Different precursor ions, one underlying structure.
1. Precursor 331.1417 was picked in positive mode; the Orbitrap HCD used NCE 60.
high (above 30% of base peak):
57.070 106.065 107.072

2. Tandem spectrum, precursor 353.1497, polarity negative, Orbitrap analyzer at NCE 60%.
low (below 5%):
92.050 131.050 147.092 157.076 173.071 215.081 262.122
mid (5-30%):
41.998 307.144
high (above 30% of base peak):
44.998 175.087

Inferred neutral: 308.1525 from 331.1417 as [M+Na]+, 308.1515 from 353.1497 as [M+HCOO]-
formula	C19H20N2O2
fragments	from the [M+HCOO]- precursor, 307.144 C19H19N2O2-, 175.087 C10H11N2O-, 41.998 CNO-
smiles	O=C(CCc1ccccc1)Nc1cccc(N2CCCC2=O)c1
